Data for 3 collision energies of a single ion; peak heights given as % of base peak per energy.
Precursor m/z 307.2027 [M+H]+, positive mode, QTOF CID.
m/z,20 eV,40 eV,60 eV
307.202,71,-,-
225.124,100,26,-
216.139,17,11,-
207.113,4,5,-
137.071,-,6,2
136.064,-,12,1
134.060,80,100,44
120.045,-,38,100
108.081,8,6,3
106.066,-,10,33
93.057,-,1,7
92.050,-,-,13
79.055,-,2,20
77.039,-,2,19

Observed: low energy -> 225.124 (C11H17N2O3+) base peak; high energy -> 120.045 (C7H6NO+) base peak.
- Which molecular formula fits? C17H26N2O3
- Output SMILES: CN(c1ccc(C(=O)NC(CO)CO)cc1)C1CCCCC1
